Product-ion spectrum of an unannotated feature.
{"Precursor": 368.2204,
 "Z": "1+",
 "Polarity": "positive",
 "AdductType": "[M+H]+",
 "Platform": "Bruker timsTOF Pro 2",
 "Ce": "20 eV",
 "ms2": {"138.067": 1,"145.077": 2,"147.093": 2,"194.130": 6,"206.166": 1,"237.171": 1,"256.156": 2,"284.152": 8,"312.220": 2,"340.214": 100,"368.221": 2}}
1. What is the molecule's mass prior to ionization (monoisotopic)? 367.2121
2. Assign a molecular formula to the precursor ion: C19H26N7O+
3. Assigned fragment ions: 194.130 C10H16N3O+
4. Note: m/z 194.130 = C10H16N3O+
5. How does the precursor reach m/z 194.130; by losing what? C9H10N4
6. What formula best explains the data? C19H25N7O
7. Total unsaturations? 11
8. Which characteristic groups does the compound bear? amide, benzene ring, pyrazole
9. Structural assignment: CCc1c(NC(=O)C(C)n2nnc(-c3ccccc3)n2)cnn1CC(C)C
